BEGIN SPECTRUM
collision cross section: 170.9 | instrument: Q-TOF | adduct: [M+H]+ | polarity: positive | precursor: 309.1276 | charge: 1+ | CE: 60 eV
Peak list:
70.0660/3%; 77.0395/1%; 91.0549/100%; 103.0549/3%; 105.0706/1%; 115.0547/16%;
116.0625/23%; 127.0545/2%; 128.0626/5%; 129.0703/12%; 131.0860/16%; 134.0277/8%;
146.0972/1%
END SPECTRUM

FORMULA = C15H20N2O3S
SMILES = CCC1c2ccccc2CN1C(=O)CN1CCCS1(=O)=O
